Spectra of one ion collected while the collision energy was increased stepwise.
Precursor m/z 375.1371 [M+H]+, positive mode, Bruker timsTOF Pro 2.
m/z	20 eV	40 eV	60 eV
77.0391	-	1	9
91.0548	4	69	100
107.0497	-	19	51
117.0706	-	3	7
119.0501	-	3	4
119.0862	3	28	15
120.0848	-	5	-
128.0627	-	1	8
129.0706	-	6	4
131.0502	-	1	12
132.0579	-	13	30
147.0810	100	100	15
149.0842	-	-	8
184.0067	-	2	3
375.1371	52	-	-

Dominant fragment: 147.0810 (C10H11O+) at low energy, 91.0548 (C7H7+) at high energy.
FRAGMENTS	147.0810 C10H11O+, 132.0579 C9H8O+, 131.0502 C9H7O+, 119.0862 C9H11+, 107.0497 C7H7O+, 91.0548 C7H7+
FORMULA	C19H22N2O4S
SMILES	CN(C)C(=O)c1ccc(S(=O)(=O)NCC2CCOc3ccccc32)cc1
